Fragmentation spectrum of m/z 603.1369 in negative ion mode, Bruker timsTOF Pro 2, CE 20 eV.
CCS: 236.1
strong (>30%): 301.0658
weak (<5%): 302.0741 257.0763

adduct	[2M-H]-
formula	C15H14N2O3S
smiles	O=C(O)c1cccc(C(=O)NC(c2nccs2)C2CC2)c1
